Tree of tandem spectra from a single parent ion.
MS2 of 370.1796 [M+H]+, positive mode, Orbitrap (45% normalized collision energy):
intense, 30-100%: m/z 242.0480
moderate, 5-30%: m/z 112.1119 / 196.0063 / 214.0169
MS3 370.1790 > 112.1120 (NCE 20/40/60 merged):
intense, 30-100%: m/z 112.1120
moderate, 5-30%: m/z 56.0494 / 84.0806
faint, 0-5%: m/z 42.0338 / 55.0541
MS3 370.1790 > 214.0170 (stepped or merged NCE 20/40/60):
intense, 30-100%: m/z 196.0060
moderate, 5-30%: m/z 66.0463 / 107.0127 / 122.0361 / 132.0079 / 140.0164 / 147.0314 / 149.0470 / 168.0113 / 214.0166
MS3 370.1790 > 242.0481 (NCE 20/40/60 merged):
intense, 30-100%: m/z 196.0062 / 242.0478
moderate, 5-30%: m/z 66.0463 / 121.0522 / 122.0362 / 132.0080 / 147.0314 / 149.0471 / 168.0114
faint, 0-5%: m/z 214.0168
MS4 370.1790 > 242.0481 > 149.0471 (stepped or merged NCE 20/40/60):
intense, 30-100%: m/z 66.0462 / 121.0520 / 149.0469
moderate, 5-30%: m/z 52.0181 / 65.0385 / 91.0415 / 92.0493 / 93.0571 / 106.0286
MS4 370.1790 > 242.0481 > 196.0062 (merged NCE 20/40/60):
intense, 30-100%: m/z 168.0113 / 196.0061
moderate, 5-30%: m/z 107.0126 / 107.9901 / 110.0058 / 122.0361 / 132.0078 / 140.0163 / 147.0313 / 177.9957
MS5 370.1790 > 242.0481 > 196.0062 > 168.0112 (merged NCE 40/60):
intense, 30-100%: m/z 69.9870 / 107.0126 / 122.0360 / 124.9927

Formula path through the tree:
C17H28N3O4S+ -(C10H14N2O4S)-> C7H14N+
C17H28N3O4S+ -(C9H20N2)-> C8H8NO4S+
C17H28N3O4S+ -(C7H16N2)-> C10H12NO4S+ -(C2H5O2S)-> C8H7NO2+
C17H28N3O4S+ -(C7H16N2)-> C10H12NO4S+ -(C2H6O)-> C8H6NO3S+ -(CO)-> C7H6NO2S+
FORMULA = C17H27N3O4S
SMILES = CCN1CCCC1CNC(=O)c1cc(S(=O)(=O)CC)c(N)cc1OC
NAME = amisulpride
